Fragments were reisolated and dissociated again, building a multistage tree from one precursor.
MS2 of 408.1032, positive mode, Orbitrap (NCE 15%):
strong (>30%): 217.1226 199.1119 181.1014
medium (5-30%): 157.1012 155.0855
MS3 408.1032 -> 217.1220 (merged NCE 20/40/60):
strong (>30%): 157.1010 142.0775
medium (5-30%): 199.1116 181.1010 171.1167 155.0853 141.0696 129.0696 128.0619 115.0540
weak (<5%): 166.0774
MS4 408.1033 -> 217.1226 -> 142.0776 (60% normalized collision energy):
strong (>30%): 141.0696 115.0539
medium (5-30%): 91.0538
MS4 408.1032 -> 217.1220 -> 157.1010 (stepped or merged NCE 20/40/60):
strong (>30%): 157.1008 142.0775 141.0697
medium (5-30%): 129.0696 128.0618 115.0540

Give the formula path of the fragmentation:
C20H23ClNO4S+ -(C6H6ClNO2S)-> C14H17O2+ -(C3H7O2)-> C11H10+
C20H23ClNO4S+ -(C6H6ClNO2S)-> C14H17O2+ -(C2H4O2)-> C12H13+
adduct: [M+H]+
formula: C20H22ClNO4S
smiles: Cc1ccc2c(c1CCC(=O)O)CCC(NS(=O)(=O)c1ccc(Cl)cc1)C2
name: terutroban
